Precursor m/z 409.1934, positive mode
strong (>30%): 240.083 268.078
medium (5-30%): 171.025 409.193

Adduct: [M+H]+
Neutral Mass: 408.1861
Formula: C21H26F2N2O4
Smiles: O=C(C1CCCN1C(=O)c1ccccc1OC(F)F)N1CC(C2CCOCC2)C1
Instrument: Orbitrap ID-X
Collision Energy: NCE 20%
